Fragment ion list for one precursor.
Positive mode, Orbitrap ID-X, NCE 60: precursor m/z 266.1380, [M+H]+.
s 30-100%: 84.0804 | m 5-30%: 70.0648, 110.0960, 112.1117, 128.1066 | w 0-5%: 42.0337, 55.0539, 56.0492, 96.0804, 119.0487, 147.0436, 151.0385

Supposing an [M+H]+ ion, M works out to 266.1380 - 1.0073 = 265.1307 Da.
Candidate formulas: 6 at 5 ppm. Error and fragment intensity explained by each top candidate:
C8H20N5O3P +1.3 ppm, 97%
C12H21F2NOS -1.8 ppm, 97%
C14H19NO4 -2.6 ppm, 100%
C7H16FN7O3 +3.2 ppm, 100%
Parsimony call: C14H19NO4 (-2.6 ppm, RDBE 6) beats C7H16FN7O3, which covers the fragments equally but needs more heteroatom kinds.
Observed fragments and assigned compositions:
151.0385 C8H7O3+, loss of C6H13NO
128.1066 C7H14NO+, loss of C7H6O3
112.1117 C7H14N+, loss of C7H6O4
110.0960 C7H12N+, loss of C7H8O4
96.0804 C6H10N+, loss of C8H10O4
84.0804 C5H10N+, loss of C9H10O4
70.0648 C4H8N+, loss of C10H12O4; pyrrolinium (proline/pyrrolidine immonium)
Fragment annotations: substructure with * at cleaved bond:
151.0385 *COc1ccc2c(c1)OCO2
128.1066 *CC(O)CN1CCCC1
112.1117 *CC(*)CN1CCCC1
110.0960 *CC(*)CN1CCCC1
So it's OC(COc1ccc2c(c1)OCO2)CN1CCCC1, which fits C14H19NO4.
This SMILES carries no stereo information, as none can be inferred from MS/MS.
